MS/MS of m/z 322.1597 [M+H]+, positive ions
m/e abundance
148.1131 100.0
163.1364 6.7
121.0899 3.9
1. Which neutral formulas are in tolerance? C9H23N9S2 (+2.0 ppm), C10H22F3N3O5 (+3.9 ppm), C16H23N3O2S (+4.1 ppm), C15H22F3NO3 (-8.6 ppm); 32 CHNOPSFCl formulas within 10 ppm
2. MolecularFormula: C16H23N3O2S
3. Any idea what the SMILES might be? n1(C)cc(S(=O)(=O)N(c2cc(C)ccc2C)C(C)C)nc1C
4. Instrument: Bruker timsTOF Pro 2
5. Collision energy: 40 eV
